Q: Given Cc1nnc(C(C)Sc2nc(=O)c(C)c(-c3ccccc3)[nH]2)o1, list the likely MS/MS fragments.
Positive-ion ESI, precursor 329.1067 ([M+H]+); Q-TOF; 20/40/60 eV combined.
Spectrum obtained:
219.059(999) [C11H11N2OS+] 329.107(459) [C16H17N4O2S+] 111.056(269) [C5H7N2O+] 245.075(245) [C13H13N2OS+] 117.070(202) 115.055(184) 202.033(108) [C11H8NOS+] 296.127(83)
Collision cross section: 174.3
